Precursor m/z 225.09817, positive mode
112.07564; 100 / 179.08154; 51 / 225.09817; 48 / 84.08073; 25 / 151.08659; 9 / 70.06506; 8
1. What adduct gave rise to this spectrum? [M+H]+
2. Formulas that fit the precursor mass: C9H12N4O3 (-0.2 ppm), C7H14F2N4S (+0.8 ppm), C9H20O2S2 (+1.9 ppm)
3. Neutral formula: C9H12N4O3
4. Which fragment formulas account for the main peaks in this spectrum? 112.07564 C6H10NO+, 84.08073 C5H10N+, 70.06506 C4H8N+
5. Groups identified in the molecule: carboxylic acid, amide, pyrrolidine
6. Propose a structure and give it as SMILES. O=C(O)c1cn(CC(=O)N2CCCC2)nn1
7. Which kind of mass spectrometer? Orbitrap ID-X
8. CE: NCE 20%
